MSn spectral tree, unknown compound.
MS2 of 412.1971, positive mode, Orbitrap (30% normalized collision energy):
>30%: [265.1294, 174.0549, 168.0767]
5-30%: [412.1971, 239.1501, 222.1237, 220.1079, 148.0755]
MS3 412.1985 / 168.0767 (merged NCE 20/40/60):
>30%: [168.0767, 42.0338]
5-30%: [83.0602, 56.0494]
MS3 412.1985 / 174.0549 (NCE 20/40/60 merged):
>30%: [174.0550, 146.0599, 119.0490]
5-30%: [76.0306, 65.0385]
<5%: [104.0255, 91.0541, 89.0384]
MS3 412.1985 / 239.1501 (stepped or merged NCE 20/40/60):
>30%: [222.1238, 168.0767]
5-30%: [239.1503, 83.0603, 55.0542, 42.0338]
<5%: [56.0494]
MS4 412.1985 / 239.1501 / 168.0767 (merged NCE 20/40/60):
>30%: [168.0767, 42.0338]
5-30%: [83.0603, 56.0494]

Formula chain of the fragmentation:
C21H26N5O4+, minus C14H16N2O2 gives C7H10N3O2+
C21H26N5O4+, minus C11H18N4O2 gives C10H8NO2+
C21H26N5O4+, minus C10H7NO2 gives C11H19N4O2+, minus C4H9N gives C7H10N3O2+
1. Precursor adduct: [M+H]+
2. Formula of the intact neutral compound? C21H25N5O4
3. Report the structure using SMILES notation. COc1ccc2cc(C(=O)NC3CCN(c4cn(C)c(=O)n(C)c4=O)CC3)[nH]c2c1
